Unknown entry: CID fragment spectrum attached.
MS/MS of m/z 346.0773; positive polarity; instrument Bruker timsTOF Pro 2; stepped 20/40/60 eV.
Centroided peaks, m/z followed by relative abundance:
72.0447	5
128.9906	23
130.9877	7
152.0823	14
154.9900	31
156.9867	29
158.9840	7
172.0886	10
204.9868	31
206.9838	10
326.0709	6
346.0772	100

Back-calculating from [M+H]+, 346.0773 - 1.0073 yields a neutral mass of 345.0700 Da.
Elemental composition C14H14ClF2N3O3 (+2.5 ppm, RDBE 8), picked from 92 formulas within 10 ppm.
What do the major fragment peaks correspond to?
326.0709 C14H14ClFN3O3+, loss of hydrogen fluoride (FH)
204.9868 C8H4ClF2O2+, loss of C6H11N3O
154.9900 C7H4ClO2+, loss of C7H11F2N3O
152.0823 C7H10N3O+, loss of C7H5ClF2O2
128.9906 C6H3ClF+, loss of C8H12FN3O3
Fragments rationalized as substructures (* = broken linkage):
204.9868 *C(=O)c1cc(Cl)ccc1OC(F)F
154.9900 *Oc1ccc(Cl)cc1C(*)=O
Compound: COc1c(NC(=O)c2cc(Cl)ccc2OC(F)F)c(C)nn1C; Formula: C14H14ClF2N3O3
